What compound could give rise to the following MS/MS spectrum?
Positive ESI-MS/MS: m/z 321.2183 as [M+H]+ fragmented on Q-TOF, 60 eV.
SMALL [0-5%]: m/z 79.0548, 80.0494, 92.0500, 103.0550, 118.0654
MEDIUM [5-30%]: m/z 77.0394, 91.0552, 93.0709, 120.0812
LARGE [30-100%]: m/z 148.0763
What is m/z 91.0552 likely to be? C7H7+
Proposed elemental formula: C18H28N2O3
Annotated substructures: amide; alcohol
Give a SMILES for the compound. CC(C)(CNC(=O)c1cc2c([nH]1)CCCC2)C1(O)CCOCC1
